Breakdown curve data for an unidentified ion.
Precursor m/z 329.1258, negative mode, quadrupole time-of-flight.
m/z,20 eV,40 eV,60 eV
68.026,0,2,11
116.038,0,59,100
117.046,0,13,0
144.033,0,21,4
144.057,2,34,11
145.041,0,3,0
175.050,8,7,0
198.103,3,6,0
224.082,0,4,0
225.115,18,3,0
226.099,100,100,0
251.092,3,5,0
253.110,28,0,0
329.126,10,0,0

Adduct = [M-H]-
Formula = C16H18N4O4
Smiles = COCC1(C(=O)O)CCCN1C(=O)c1ccc(-n2cnnc2)cc1
